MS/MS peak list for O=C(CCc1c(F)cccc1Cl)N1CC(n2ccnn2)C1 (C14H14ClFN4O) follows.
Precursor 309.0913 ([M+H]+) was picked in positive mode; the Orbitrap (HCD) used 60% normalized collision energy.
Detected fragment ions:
high (>30%) at m/z 56.049 [C3H6N+], 137.015 [C8H6Cl+], 157.021 [C8H7ClF+].
mid (5-30%) at m/z 68.049 [C4H6N+], 70.040 [C2H4N3+], 70.065 [C4H8N+], 91.054 [C7H7+], 97.010, 102.046, 121.044 [C8H6F+], 129.044, 143.006 [C7H5ClF+].
low (<5%) at m/z 110.989.
